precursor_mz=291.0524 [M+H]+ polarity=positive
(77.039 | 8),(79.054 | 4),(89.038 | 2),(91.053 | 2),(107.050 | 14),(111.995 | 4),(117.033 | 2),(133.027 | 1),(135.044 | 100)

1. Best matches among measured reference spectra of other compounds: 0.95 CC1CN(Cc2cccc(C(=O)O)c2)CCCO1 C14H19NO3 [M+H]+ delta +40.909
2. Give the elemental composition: C14H11ClN2O3
3. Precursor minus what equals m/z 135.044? C6H5ClN2O
4. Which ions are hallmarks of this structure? 77.039 = phenyl
5. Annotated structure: Clc1ccc(C(=O)NCc2cccc(C(=O)O)c2)nc1
6. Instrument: Bruker timsTOF Pro 2
7. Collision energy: 40 eV
8. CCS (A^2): 170.0
